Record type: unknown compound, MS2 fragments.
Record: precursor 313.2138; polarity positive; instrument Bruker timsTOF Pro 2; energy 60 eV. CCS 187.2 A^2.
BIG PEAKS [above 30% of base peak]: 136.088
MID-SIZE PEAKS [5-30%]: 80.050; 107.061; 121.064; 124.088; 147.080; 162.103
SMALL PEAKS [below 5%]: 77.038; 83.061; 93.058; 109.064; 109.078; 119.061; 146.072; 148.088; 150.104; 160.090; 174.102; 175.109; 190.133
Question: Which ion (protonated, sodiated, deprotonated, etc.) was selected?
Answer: [M+H]+
Question: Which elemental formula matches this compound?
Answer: C17H24N6
Question: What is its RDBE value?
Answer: 9
Question: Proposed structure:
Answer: CCc1cc(N2CCC(Nc3cc(C)nc(C)n3)CC2)ncn1
